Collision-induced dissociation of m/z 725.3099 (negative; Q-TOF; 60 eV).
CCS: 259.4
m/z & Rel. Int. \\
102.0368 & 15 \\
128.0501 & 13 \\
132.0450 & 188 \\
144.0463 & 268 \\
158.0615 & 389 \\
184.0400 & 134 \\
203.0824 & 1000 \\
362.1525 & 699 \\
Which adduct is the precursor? [2M-H]-. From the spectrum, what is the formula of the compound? C21H21N3O3. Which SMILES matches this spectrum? CCNC(=O)c1ccc(C)c(NC(=O)Cn2ccc(=O)c3ccccc32)c1.
